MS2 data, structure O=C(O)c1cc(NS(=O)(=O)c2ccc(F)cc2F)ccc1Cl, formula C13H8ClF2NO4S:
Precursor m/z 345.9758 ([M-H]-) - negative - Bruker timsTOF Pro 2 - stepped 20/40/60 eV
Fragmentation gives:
mz_values: [93.0152, 108.0263, 113.0213, 125.0042, 126.0114, 162.0350, 182.0418, 218.0175, 246.0029, 266.0096, 281.9806, 345.9763]
intensity_values: [22, 31, 69, 61, 58, 23, 262, 97, 86, 151, 135, 999]
